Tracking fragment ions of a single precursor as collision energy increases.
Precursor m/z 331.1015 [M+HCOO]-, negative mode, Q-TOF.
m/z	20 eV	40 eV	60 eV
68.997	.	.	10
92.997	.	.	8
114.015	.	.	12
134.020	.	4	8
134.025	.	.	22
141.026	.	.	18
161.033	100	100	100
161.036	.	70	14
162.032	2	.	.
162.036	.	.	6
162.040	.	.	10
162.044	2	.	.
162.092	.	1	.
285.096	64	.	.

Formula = C12H13F3N4O
Smiles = CC(C)(C#N)CNC(=O)Nc1cc(C(F)(F)F)ccn1
